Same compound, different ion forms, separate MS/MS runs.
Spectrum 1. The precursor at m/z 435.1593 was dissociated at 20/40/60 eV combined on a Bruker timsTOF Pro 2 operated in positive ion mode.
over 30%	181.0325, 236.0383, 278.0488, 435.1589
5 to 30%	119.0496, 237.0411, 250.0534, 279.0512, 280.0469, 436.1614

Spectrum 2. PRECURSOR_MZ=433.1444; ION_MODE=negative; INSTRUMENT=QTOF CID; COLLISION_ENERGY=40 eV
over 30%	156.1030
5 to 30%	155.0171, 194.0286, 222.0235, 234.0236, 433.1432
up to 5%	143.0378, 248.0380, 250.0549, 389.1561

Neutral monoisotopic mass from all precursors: 434.1520 from 435.1593 as [M+H]+; 434.1517 from 433.1444 as [M-H]-.
Predicted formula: C21H26N2O6S. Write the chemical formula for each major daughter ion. from the [M+H]+ precursor, 278.0488 C13H12NO4S+, 250.0534 C12H12NO3S+, 236.0383 C11H10NO3S+, 119.0496 C8H7O+. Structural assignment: CS(=O)(=O)c1ccc(-c2cnc(CCC(=O)N3CCCC(CCC(=O)O)C3)o2)cc1.
